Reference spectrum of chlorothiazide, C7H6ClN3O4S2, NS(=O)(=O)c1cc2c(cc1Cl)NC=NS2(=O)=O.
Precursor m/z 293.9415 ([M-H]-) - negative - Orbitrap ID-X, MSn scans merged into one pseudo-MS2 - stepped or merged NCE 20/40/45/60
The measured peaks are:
faint: m/z 63.0111, 65.0142, 88.0190 [C6H2N-], 113.0142 [C7HN2-], 114.0220 [C7H2N2-], 229.9786 [C7H5ClN3O2S-]
moderate: m/z 65.9982, 115.0299 [C7H3N2-], 119.0247, 151.0063 [C7H4ClN2-], 182.9863, 229.9548
intense: m/z 178.9914 [C7H3N2O2S-], 213.9600 [C7H3ClN2O2S-], 214.9678 [C7H4ClN2O2S-], 293.9404 [C7H5ClN3O4S2-]
